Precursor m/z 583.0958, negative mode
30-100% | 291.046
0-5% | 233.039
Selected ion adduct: [2M-H]-. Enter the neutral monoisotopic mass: 292.0518. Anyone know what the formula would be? C13H12N2O4S. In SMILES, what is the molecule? Cc1ncsc1C(=O)Nc1cccc(OCC(=O)O)c1. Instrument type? Bruker timsTOF Pro 2. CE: 20 eV. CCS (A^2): 216.0.
